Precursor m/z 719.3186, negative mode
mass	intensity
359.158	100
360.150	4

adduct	[2M-H]-
formula	C18H24N4O2S
rdbe	9
instrument	Bruker timsTOF Pro 2
collision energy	20 eV
ccs	262.4
